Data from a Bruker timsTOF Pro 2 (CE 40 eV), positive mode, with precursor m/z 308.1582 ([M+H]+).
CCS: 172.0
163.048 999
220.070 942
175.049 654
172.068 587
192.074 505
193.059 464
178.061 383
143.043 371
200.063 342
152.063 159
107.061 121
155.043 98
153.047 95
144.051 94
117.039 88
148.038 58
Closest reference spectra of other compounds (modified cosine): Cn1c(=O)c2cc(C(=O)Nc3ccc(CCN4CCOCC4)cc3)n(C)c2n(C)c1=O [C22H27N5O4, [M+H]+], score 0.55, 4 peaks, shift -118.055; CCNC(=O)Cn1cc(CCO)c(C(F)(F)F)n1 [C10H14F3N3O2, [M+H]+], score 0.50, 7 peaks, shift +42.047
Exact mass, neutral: 307.1508
Which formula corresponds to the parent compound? C13H20F3N3O2
How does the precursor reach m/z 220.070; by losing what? C5H12O
SMILES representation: CCC(C)(C)NC(=O)Cn1cc(CCO)c(C(F)(F)F)n1
